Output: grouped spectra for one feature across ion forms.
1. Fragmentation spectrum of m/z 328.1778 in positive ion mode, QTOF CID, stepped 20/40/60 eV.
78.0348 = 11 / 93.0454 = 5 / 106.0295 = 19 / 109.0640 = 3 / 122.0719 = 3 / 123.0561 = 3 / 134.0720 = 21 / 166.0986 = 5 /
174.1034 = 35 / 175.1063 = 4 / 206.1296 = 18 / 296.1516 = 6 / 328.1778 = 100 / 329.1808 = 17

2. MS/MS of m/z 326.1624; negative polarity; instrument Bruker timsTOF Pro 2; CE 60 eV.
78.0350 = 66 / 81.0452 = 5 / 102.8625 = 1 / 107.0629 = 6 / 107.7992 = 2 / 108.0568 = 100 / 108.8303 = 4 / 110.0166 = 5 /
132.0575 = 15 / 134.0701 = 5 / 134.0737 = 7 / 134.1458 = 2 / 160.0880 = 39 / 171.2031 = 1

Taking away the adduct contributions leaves 327.1705 from 328.1778 as [M+H]+; 327.1697 from 326.1624 as [M-H]-.
Proposed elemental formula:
C17H21N5O2
Major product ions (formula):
from the [M+H]+ precursor, 206.1296 C11H16N3O+; 174.1034 C10H12N3+; 134.0720 C7H8N3+; 106.0295 C6H4NO+; 78.0348 C5H4N+
Enter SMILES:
COC1CC(CNC(=O)c2cccnc2)N(c2cc(C)ncn2)C1
